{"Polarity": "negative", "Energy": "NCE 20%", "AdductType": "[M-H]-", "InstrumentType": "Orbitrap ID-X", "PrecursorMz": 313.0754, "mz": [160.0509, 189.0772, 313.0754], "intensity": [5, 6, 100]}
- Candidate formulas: C10H15ClN8S (-0.7 ppm), C15H14N4O2S (-3.4 ppm), C7H16ClFN8OS (-4.3 ppm); 31 CHNOPSFCl formulas within 5 ppm
- Provide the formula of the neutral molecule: C15H14N4O2S
- Label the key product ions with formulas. 189.0772 C9H9N4O-; 160.0509 C8H6N3O-
- What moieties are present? amide, thiophene, pyrazole, pyrimidine
- Annotated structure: O=C(Cc1cccs1)N1CCc2nc3cc[nH]n3c(=O)c2C1
- Best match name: 7-[2-(2-thienyl)acetyl]-5,6,7,8-tetrahydropyrazolo[1,5-a]pyrido[4,3-d]pyrimidin-9(1H)-one
